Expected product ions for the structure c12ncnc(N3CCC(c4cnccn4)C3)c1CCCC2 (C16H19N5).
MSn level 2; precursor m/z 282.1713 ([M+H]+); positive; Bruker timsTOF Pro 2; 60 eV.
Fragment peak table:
- (93.046,19) "C5H5N2+"
- (107.061,39) "C6H7N2+"
- (108.082,30)
- (118.053,66) "C7H6N2+"
- (119.061,33) "C7H7N2+"
- (121.077,24) "C7H9N2+"
- (131.062,38) "C8H7N2+"
- (132.067,24) "C8H8N2+"
- (134.074,100) "C7H8N3+"
- (135.092,56) "C8H11N2+"
- (146.072,30) "C8H8N3+"
- (148.088,35) "C8H10N3+"
- (160.088,27) "C9H10N3+"
- (162.103,91) "C9H12N3+"
Collision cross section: 168.1
